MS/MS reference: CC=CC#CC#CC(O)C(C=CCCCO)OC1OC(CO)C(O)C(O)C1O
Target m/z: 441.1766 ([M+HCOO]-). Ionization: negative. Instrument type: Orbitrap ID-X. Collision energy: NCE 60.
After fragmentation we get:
44.9977 100
59.0133 38
89.0391 21
71.0133 19
115.0761 14
143.0708 11
85.0653 9
125.0603 9
